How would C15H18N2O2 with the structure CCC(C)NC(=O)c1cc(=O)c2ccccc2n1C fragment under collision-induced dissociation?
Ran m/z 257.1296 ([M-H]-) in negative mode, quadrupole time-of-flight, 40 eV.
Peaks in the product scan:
158.061, int 999 C10H8NO-
157.064, int 60
157.053, int 254 C10H7NO-
128.050, int 589 C9H6N-
102.035, int 324
77.040, int 212
